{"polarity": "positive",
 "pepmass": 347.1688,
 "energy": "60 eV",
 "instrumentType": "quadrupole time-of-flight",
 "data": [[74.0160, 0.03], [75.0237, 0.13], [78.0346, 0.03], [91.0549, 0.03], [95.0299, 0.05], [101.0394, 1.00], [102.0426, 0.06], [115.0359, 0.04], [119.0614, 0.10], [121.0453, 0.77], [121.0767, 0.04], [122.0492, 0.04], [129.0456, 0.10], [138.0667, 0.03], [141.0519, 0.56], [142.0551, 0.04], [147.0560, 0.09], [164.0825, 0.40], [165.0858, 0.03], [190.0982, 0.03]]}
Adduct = [M+H]+
Formula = C18H20F2N4O
Precursor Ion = C18H21F2N4O+
Fragments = 164.0825 C8H10N3O+; 141.0519 C8H7F2+; 121.0453 C8H6F+
Smiles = CC(c1ccc(F)cc1F)N1CCN(c2cc(C(N)=O)ccn2)CC1
Name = 2-{4-[1-(2,4-difluorophenyl)ethyl]piperazin-1-yl}pyridine-4-carboxamide
